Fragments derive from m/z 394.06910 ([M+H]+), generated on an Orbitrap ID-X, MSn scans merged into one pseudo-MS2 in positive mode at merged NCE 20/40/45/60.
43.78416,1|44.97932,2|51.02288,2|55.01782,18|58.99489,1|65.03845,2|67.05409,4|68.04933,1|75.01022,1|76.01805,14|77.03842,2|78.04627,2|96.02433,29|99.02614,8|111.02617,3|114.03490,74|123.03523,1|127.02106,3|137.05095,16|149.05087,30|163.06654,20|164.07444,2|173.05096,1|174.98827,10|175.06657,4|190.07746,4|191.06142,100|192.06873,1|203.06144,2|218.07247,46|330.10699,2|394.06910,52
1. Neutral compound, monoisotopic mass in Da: 393.0617
2. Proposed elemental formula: C17H16FN3O3S2
3. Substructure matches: sulfonamide; pyridine; thiophene; pyrimidine; aryl fluoride
4. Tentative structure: CCc1ccc(S(=O)(=O)N2CCc3nc4ccc(F)cn4c(=O)c3C2)s1
